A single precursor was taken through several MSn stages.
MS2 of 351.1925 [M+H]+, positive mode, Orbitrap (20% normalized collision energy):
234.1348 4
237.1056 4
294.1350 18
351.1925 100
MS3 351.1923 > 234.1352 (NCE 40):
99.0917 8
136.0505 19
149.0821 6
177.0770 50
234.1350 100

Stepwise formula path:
C19H23N6O+ -(C8H7N)-> C11H16N5O+
formula: C19H22N6O
smiles: C(C(=O)Nc1cc(N2CCN(C)CC2)ncn1)n1ccc2ccccc21
